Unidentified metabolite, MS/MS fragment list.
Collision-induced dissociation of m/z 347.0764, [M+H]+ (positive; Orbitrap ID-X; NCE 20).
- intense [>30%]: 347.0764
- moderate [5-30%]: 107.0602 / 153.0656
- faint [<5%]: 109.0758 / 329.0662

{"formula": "C16H12F2N4OS", "smiles": "Cc1ncnc(C(=O)Nc2nc(-c3ccc(F)cc3F)cs2)c1C"}
